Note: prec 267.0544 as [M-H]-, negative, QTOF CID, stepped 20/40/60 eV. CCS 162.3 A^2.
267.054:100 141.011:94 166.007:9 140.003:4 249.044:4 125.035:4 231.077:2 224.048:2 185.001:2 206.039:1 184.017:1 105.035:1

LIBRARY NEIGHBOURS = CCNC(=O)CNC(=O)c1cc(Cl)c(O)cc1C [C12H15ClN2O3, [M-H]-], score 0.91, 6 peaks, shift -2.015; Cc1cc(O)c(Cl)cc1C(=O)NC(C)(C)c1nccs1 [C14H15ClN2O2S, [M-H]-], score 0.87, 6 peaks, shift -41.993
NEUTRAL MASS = 268.0615
FORMULA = C12H13ClN2O3
FRAGMENTS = 166.007 C8H5ClNO-, 141.011 C7H6ClO-, 140.003 C7H5ClO-
SMILES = Cc1cc(O)c(Cl)cc1C(=O)NC1(C(N)=O)CC1
